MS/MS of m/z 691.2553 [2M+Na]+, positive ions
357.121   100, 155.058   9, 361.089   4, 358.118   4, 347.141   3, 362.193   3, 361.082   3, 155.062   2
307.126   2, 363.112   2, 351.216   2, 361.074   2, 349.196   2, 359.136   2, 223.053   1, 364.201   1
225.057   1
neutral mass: 334.1317
formula: C20H18N2O3
groups: carboxylic acid; amide; nitrile; benzene ring
smiles: N#CCc1ccc(NC(=O)CC2(C(=O)O)Cc3ccccc3C2)cc1
instrument: Bruker timsTOF Pro 2
collision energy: 20/40/60 eV combined
ccs: 253.0
